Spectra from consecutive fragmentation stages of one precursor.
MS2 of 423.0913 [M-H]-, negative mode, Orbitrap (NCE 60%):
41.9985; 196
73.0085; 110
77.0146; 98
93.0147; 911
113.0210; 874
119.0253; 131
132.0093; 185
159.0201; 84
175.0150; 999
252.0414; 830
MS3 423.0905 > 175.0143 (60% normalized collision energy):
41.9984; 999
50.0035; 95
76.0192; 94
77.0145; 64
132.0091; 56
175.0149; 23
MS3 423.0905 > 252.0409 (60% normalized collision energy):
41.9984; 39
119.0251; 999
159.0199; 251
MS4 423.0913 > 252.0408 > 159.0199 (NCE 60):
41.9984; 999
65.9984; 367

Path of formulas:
C21H13F2N4O4- -(C8H7F2NO)-> C13H6N3O3- -(C5H3NO)-> C8H3N2O2-
Formula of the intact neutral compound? C21H14F2N4O4
What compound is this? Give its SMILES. c1(-c2ccc(NC(=O)c3cc(F)cc(F)c3)cc2O)nc(-c2ccc(OC)nc2)no1
